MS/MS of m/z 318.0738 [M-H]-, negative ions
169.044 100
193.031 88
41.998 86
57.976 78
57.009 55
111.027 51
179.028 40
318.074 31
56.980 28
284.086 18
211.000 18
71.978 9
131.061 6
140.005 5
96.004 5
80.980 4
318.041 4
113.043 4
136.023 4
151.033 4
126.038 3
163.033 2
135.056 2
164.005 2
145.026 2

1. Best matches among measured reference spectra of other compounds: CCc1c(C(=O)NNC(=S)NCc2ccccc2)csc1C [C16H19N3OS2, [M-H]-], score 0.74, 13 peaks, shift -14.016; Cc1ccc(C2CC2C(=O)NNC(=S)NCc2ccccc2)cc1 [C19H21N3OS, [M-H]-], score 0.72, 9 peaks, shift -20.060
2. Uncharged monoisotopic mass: 319.0813
3. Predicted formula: C15H17N3OS2
4. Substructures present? amide, benzene ring, thiophene
5. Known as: N-benzyl-2-[(5-ethyl-3-thienyl)carbonyl]hydrazinecarbothioamide
6. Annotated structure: CCc1cc(C(=O)NNC(=S)NCc2ccccc2)cs1
7. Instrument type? Orbitrap ID-X, MSn scans merged into one pseudo-MS2
8. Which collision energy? stepped or merged NCE 20/30/40/60
